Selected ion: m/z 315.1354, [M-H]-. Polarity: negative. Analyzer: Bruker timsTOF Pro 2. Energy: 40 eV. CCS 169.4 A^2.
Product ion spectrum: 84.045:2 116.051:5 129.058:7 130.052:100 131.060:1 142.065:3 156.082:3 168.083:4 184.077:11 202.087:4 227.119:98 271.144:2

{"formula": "C17H20N2O4", "smiles": "[nH]1cc(CCCC(=O)N2CCOC(C(=O)O)C2)c2ccccc12"}
